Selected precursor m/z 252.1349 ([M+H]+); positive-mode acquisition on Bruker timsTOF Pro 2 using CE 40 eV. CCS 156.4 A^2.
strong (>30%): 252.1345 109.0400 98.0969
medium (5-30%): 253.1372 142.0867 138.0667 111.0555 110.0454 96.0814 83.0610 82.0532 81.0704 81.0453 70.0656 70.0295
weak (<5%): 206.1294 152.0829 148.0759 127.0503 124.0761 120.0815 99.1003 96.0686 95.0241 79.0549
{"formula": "C12H17N3O3", "groups": "carboxylic acid; amide; piperidine; imidazole", "smiles": "Cn1cncc1C(=O)N1CCCC(C)(C(=O)O)C1", "name": "3-methyl-1-(1-methyl-1H-imidazole-5-carbonyl)piperidine-3-carboxylic acid"}
